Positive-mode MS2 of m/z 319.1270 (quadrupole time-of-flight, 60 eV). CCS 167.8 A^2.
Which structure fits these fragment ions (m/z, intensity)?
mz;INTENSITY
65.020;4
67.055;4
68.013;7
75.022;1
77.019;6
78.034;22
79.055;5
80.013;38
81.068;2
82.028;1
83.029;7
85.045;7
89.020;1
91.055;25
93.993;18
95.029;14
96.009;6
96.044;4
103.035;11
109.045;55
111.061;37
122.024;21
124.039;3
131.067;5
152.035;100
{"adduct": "[M+H]+", "formula": "C14H17F3N2O3", "groups": "amide, trifluoromethyl", "smiles": "O=C(NC1CCCC(C(F)(F)F)C1)c1noc2c1COCC2"}
